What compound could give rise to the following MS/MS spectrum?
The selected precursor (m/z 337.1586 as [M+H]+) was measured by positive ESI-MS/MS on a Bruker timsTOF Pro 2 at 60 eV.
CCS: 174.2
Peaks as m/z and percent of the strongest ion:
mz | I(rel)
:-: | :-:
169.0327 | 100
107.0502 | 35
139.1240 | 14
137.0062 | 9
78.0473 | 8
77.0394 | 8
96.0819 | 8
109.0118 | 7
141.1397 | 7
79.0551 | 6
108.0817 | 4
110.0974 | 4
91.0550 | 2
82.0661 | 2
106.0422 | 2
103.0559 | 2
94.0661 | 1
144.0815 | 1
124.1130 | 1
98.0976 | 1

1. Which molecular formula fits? C17H24N2O3S
2. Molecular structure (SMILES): CN1CC2CN(C(=O)Cc3ccccc3S(C)(=O)=O)CC2(C)C1
3. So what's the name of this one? rac-1-[(3aR,6aS)-3a,5-dimethyl-octahydropyrrolo[3,4-c]pyrrol-2-yl]-2-(2-methanesulfonylphenyl)ethan-1-one
